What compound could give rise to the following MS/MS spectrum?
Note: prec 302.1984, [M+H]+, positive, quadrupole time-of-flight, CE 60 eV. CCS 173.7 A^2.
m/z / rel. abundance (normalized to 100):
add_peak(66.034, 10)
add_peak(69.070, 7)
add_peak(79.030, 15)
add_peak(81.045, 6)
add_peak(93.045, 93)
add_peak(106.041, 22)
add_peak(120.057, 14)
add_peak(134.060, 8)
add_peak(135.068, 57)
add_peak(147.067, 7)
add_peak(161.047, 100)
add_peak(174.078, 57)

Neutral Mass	301.1903
Precursor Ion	C16H24N5O+
Fragments	174.078 C8H8N5+, 161.047 C7H5N4O+, 135.068 C6H7N4+
Formula	C16H23N5O
Rdbe	8
Groups	amide; pyrimidine
Smiles	Cc1ccnc2nc(C(=O)N(C)CCC3CCCCC3)nn12
